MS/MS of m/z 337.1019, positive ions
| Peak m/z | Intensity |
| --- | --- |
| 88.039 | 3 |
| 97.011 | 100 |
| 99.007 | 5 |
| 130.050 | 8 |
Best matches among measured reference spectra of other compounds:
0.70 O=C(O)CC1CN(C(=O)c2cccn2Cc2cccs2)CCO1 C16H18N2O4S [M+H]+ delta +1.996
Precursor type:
[M+H]+
Write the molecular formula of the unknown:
C16H17FN2O3S
Propose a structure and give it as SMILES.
C(CNC(=O)OC)C(=O)N(Cc1cccs1)c1ccc(F)cc1
Instrument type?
Bruker timsTOF Pro 2
Collision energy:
20 eV
Collision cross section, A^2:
173.5
